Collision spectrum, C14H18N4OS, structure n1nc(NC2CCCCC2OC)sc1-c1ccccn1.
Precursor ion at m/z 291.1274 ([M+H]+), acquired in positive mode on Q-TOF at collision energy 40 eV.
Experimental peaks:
{79.0555 | 0.163; 81.0712 | 0.343; 105.0457 | 0.253; 162.0130 | 0.075; 179.0392 | 1.000; 191.0395 | 0.246; 217.0551 | 0.118; 259.1021 | 0.248}
